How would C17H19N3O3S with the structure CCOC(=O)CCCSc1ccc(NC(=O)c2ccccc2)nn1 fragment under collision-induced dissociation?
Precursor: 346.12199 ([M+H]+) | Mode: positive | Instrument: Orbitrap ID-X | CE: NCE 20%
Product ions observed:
mz,intensity,formula
69.03324,3,C4H5O+
87.04379,49,C4H7O2+
115.07512,100,C6H11O2+
232.05406,7,C11H10N3OS+
300.08040,49,C15H14N3O2S+
346.12178,46,C17H20N3O3S+
